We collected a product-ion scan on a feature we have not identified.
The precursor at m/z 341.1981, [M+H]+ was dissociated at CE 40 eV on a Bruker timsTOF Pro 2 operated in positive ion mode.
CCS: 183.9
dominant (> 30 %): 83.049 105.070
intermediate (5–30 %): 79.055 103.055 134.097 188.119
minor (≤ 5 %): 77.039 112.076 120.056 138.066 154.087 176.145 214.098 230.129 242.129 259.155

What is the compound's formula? C19H24N4O2
Suggested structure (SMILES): CC1CC1C(=O)NCCC(=O)Nc1ccnn1CCc1ccccc1
